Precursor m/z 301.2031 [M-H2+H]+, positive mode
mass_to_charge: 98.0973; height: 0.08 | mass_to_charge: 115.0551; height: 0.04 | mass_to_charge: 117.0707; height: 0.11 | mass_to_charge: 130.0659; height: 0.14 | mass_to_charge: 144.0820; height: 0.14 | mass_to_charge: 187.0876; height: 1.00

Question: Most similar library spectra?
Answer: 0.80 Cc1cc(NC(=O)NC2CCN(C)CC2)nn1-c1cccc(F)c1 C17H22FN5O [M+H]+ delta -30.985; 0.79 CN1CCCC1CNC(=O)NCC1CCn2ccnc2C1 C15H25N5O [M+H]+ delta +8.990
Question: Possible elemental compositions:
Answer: C17H26N4O (+2.7 ppm), C16H31ClN2O (-3.4 ppm), C17H34S2 (+4.2 ppm), C16H30O5 (+7.1 ppm); 9 CHNOPSFCl formulas within 10 ppm
Question: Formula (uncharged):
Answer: C17H26N4O
Question: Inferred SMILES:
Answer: NCC1CCN(C(=O)NCC2Cc3ccccc3CN2)CC1
Question: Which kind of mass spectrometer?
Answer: Bruker timsTOF Pro 2
Question: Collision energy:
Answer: 40 eV
Question: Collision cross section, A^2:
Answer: 176.7
